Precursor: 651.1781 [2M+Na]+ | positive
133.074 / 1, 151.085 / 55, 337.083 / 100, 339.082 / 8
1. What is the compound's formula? C13H18N2O5S
2. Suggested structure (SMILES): N(CCN1CCCC1=O)S(=O)(=O)c1c(O)cccc1OC
3. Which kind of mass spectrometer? Bruker timsTOF Pro 2
4. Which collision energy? 20/40/60 eV combined
5. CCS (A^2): 236.4
